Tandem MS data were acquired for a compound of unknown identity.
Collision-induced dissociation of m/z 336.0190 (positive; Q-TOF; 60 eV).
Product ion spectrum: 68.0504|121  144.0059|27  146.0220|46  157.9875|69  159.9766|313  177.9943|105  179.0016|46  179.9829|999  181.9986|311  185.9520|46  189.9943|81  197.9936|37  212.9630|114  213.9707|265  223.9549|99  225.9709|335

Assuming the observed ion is [M+H]+, M is 336.0190 - 1.0073 = 335.0117 Da.
Mass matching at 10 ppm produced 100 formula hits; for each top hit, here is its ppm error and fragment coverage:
C10H8F2N3O6P -0.5 ppm, 100%
C11H8ClF2N3O5 -1.0 ppm, 100%
C12H9ClF3N3OS +3.1 ppm, 100%
Coverage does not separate C12H9ClF3N3OS from C10H8F2N3O6P; the formula is C12H9ClF3N3OS (+3.1 ppm, RDBE 8).
Fragment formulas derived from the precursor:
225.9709 C7H4ClF3NS+, loss of C5H6N2O
223.9549 C7H2ClF3NS+, loss of C5H8N2O
213.9707 C6H4ClF3NS+, loss of C6H6N2O
212.9630 C6H3ClF3NS+, loss of C6H7N2O
189.9943 C7H3F3NS+, loss of C5H7ClN2O
181.9986 C6H4ClF3N+, loss of C6H6N2OS
179.9829 C6H2ClF3N+, loss of C6H8N2OS
177.9943 C6H3F3NS+, loss of C6H7ClN2O
159.9766 C6HClF2N+, loss of C6H9FN2OS
Product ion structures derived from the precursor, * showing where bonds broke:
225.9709 *CSc1ncc(C(F)(F)F)cc1Cl
223.9549 *CSc1ncc(C(F)(F)F)cc1Cl
213.9707 *Sc1ncc(C(F)(F)F)cc1Cl
212.9630 *Sc1ncc(C(F)(F)F)cc1Cl
The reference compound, FC(F)(F)c1cnc(SCc2noc(C3CC3)n2)c(Cl)c1, has the formula C12H9ClF3N3OS.
